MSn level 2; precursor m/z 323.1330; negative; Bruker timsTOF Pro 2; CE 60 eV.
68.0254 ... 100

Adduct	[M-H]-
Formula	C15H18F2N4O2
Smiles	CC(Cn1cncn1)NC(=O)CCc1ccc(OC(F)F)cc1
